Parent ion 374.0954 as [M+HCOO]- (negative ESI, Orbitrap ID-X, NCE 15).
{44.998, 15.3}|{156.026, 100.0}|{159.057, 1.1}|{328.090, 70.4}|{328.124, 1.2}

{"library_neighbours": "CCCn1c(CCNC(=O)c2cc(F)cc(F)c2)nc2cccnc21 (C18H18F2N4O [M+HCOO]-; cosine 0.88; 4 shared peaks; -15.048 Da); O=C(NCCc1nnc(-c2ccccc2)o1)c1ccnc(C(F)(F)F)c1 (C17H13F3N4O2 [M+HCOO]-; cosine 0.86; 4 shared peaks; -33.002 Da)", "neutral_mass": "329.0976", "formula": "C17H13F2N3O2", "groups": "amide; benzene ring; aryl fluoride", "smiles": "O=C(NCCc1nnc(-c2ccccc2)o1)c1ccc(F)c(F)c1"}
